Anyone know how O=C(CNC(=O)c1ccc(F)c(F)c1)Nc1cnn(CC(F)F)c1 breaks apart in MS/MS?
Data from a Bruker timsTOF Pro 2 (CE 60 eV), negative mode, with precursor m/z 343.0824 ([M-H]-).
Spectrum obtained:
152.0344 ... 6% | 141.0145 ... 2% | 132.0263 ... 17% |
113.0211 ... 100% [C6H3F2-] | 112.0198 ... 19% | 108.0209 ... 29% |
93.0152 ... 74% | 81.0340 ... 6% | 79.0301 ... 8% [C4H3N2-] |
73.0085 ... 11% [C6H-]
